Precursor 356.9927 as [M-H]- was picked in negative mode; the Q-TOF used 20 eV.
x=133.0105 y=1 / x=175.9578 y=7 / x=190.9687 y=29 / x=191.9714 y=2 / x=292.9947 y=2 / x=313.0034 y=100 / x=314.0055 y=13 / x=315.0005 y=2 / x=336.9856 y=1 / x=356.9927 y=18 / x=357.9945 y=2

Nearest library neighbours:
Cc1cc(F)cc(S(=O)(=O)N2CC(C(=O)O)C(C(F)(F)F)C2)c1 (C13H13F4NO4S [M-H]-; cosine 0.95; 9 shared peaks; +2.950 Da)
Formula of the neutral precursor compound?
C11H10ClF3N2O4S
Which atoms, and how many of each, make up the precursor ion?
C11H9ClF3N2O4S-
Candidate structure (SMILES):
O=C(O)C1CN(S(=O)(=O)c2cncc(Cl)c2)CC1C(F)(F)F
Which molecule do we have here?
(3S,4S)-1-[(5-chloropyridin-3-yl)sulfonyl]-4-(trifluoromethyl)pyrrolidine-3-carboxylic acid
